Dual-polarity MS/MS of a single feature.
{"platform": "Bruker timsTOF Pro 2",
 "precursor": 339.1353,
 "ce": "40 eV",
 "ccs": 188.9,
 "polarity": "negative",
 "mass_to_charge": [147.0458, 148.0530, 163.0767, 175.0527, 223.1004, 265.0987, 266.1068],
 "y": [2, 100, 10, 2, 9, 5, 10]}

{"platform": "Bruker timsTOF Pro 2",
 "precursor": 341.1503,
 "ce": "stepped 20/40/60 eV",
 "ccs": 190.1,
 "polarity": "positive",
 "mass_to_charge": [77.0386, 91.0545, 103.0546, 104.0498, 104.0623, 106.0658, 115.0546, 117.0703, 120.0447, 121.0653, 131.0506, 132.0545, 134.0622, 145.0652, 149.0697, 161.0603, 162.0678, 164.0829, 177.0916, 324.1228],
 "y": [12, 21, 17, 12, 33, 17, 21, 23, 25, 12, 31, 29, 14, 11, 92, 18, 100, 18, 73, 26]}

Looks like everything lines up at 340.1426 from 339.1353 as [M-H]-, 340.1430 from 341.1503 as [M+H]+ neutral.
Formula: C19H20N2O4
Fragments: from the [M+H]+ precursor, 177.0916 C11H13O2+, 162.0678 C10H10O2+, 149.0697 C8H9N2O+, 131.0506 C9H7O+, 104.0623 C8H8+
Smiles: C=CCc1ccc(OCC(=O)Nc2cccc(C(N)=O)c2)c(OC)c1
Name: 3-{2-[2-methoxy-4-(prop-2-en-1-yl)phenoxy]acetamido}benzamide
